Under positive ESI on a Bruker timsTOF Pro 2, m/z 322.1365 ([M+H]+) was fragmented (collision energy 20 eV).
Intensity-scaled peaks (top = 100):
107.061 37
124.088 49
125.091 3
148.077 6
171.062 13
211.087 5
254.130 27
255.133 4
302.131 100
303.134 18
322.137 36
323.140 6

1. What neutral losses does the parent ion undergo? FH (hydrogen fluoride) to 302.131
2. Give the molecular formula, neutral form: C16H17F2N3O2
3. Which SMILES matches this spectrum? CC(NC(=O)CCc1cccc(OC(F)F)c1)c1cnccn1
